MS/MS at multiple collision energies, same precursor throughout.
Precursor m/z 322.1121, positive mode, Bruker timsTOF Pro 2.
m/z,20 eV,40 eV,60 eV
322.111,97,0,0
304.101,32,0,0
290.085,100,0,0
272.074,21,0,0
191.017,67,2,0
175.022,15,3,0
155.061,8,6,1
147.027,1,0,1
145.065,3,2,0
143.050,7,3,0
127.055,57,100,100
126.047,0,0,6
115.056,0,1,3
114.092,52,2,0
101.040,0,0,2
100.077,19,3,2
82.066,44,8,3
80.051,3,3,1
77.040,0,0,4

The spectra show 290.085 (C15H16NO3S+) as the strongest signal at low energy, with 127.055 (C10H7+) taking its place at high energy.
What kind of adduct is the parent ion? [M+H]+
Give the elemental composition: C16H19NO4S
What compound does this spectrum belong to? [(2S,4R)-4-methoxy-1-(naphthalene-1-sulfonyl)pyrrolidin-2-yl]methanol
Identify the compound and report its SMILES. COC1CC(CO)N(S(=O)(=O)c2cccc3ccccc23)C1
